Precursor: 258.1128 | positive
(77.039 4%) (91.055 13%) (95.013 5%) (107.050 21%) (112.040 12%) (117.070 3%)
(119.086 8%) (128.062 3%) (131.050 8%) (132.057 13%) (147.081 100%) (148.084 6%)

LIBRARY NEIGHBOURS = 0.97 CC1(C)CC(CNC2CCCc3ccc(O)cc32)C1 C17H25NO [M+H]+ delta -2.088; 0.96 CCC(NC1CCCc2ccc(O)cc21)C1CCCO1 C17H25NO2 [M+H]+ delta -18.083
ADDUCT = [M+H]+
NEUTRAL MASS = 257.1052
CANDIDATE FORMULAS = C15H15NO3 (+1.3 ppm), C10H18F3NOS (-2.3 ppm), C10H16ClN5O (+4.6 ppm), C8H12FN7O2 (+7.3 ppm); 20 CHNOPSFCl formulas within 10 ppm
FORMULA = C15H15NO3
PRECURSOR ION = C15H16NO3+
SMILES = O=C(NC1CCCc2c(O)cccc21)c1ccoc1
INSTRUMENT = Bruker timsTOF Pro 2
COLLISION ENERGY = 20/40/60 eV combined
CCS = 156.7
